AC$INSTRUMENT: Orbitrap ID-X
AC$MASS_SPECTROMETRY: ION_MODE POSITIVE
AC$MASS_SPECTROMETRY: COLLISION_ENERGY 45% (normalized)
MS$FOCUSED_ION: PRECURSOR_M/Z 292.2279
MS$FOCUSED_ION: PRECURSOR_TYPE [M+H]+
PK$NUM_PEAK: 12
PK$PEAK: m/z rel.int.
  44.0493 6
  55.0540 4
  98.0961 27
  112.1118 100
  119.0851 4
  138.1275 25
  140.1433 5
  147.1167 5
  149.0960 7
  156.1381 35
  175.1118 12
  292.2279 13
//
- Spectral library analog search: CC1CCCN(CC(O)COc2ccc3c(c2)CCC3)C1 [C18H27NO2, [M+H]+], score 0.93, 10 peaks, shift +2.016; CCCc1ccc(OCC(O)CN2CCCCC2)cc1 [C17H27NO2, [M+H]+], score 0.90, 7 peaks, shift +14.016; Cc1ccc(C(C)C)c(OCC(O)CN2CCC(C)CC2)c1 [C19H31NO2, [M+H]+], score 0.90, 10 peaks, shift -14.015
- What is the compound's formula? C18H29NO2
- For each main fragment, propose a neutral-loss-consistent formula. 156.1381 C9H18NO+, 112.1118 C7H14N+, 98.0961 C6H12N+
- Annotation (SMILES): Cc1cc(C)c(C)c(OCC(O)CN2CCCCC2C)c1
- Proper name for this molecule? 3-(2-Methyl-1-piperidyl)-1-(2,3,5-trimethylphenoxy)-2-propanol
